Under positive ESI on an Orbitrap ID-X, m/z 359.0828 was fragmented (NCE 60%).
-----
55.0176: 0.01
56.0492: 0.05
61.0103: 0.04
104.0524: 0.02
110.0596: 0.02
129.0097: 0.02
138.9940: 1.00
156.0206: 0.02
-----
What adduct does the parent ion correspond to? [M+H]+. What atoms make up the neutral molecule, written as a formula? C15H19ClN2O4S. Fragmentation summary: 138.9940 C7H4ClO+, 61.0103 C2H5S+, 56.0492 C3H6N+. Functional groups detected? carboxylic acid; amide; thioether; benzene ring; aryl chloride. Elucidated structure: c1cc(Cl)ccc1C(=O)NCCC(=O)NC(CCSC)C(=O)O.
